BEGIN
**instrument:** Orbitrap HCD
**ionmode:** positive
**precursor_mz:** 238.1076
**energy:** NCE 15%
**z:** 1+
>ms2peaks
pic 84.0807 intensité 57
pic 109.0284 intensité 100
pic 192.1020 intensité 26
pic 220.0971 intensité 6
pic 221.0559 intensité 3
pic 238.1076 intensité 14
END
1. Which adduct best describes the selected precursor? [M+H]+
2. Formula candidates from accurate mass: C12H15NO4 (+0.9 ppm), C10H17F2NOS (+1.8 ppm), C9H16FNO5 (-3.9 ppm), C7H16ClN5O2 (+4.5 ppm); 5 CHNOPSFCl formulas within 5 ppm
3. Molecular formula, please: C12H15NO4
4. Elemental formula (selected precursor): C12H16NO4+
5. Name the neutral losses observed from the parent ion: CH2O2 (formic acid (or H2O + CO)) to 192.1020
6. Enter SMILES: Cc1occc1C(=O)NC1(C(=O)O)CCCC1
